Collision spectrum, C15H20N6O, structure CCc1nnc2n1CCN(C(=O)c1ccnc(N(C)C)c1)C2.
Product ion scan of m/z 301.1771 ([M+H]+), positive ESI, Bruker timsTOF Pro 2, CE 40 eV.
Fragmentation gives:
78.0340 2
79.0419 4
80.0495 8
94.0656 100
121.0766 82
149.0714 33
175.0871 6
301.1777 6
Collision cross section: 178.5
